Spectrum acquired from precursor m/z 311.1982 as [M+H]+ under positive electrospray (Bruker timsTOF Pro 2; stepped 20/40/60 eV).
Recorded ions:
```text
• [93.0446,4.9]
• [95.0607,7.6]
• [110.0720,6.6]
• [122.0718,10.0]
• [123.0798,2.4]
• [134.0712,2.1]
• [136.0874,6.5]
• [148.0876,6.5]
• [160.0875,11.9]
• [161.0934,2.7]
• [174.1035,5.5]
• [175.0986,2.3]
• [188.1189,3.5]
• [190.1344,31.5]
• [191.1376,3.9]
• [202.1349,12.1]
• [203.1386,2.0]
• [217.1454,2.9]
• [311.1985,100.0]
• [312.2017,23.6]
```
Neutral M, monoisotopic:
310.1906
Formula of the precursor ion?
C17H23N6+
Assign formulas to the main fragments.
202.1349 C12H16N3+, 190.1344 C11H16N3+, 160.0875 C9H10N3+
Write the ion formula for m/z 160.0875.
C9H10N3+
If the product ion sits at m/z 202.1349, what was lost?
C5H7N3
MolecularFormula:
C17H22N6
double_bond_equivalents:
10
Please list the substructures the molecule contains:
aniline nitrogen; pyrrolidine
Translate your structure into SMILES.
Cc1nccnc1N1CC(c2nc(C3CC3)n[nH]2)C(C2CC2)C1
